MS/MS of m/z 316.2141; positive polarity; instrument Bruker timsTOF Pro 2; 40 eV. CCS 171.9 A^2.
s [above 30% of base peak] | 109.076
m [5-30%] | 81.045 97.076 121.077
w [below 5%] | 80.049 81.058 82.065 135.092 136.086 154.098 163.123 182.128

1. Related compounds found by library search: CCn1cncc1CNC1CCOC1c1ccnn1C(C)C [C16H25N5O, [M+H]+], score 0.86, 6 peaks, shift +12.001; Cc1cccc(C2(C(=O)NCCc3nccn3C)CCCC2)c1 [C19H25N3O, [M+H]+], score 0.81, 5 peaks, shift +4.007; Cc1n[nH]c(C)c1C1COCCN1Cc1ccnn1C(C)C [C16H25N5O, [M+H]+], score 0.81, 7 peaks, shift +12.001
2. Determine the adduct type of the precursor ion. [M+H]+
3. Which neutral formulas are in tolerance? C9H27ClFN9 (+2.0 ppm), C17H25N5O (+2.9 ppm), C16H30ClN3O (-2.9 ppm), C14H29N5OS (-7.8 ppm); 10 CHNOPSFCl formulas within 10 ppm
4. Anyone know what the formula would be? C17H25N5O
5. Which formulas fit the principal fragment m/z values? 135.092 C8H11N2+, 121.077 C7H9N2+, 109.076 C6H9N2+, 97.076 C5H9N2+, 81.045 C4H5N2+
6. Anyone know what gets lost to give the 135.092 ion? C9H15N3O
7. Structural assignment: Cc1c(CNC2CCOC2c2cnn(CC3CC3)c2)cnn1C
